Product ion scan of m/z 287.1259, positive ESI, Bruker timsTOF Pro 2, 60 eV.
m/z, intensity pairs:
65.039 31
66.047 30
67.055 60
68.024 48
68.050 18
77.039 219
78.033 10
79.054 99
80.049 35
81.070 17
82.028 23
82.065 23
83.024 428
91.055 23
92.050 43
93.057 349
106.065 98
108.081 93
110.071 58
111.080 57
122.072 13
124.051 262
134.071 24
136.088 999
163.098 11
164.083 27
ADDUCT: [M+H]+
PRECURSOR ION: C13H15N6O2+
FORMULA: C13H14N6O2
SMILES: Cc1nc(-c2noc(C3CCc4nnn(C)c4C3)n2)co1
